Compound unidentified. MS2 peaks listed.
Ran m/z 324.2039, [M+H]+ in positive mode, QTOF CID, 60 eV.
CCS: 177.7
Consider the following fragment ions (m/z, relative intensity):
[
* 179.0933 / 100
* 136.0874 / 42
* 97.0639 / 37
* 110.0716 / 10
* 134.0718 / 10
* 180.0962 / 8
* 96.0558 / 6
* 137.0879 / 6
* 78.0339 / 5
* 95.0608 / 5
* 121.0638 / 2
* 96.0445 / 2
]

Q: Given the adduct [M+H]+, what is the neutral mass? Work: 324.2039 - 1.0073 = 323.1966 Da.
Of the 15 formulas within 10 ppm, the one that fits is C15H25N5O3 (+2.7 ppm, RDBE 6).
Assigned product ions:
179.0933 C8H11N4O+, loss of C7H15NO2
136.0874 C7H10N3+, loss of C8H16N2O3
134.0718 C7H8N3+, loss of C8H18N2O3
110.0716 C5H8N3+, loss of C10H18N2O3
97.0639 C6H9O+, loss of C9H17N5O2
96.0558 C4H6N3+, loss of C11H20N2O3
95.0608 C5H7N2+, loss of C10H19N3O3
78.0339 C5H4N+, loss of C10H22N4O3
Structural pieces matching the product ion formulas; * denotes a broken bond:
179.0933 *C(=O)NC1CCc2nc(C)nn2C1
136.0874 *C1CCc2nc(C)nn2C1
134.0718 *C1CCc2nc(C)nn2C1
Structure: N(C(=O)N1CCOC(C)(COC)C1)C1CCc2nc(C)nn2C1 (C15H25N5O3).
